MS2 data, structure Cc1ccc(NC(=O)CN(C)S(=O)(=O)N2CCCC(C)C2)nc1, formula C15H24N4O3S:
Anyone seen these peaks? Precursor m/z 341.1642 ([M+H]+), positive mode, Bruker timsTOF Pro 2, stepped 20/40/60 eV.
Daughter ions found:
92.0507 15 C6H6N+
100.1132 8 C6H14N+
107.0615 14 C6H7N2+
109.0770 8 C6H9N2+
119.0613 19 C7H7N2+
135.0563 14 C7H7N2O+
149.0718 6 C8H9N2O+
171.0233 50
178.0984 11 C9H12N3O+
205.1017 9 C8H17N2O2S+
214.0654 11 C8H12N3O2S+
242.0608 100 C9H12N3O3S+
341.1655 33 C15H25N4O3S+
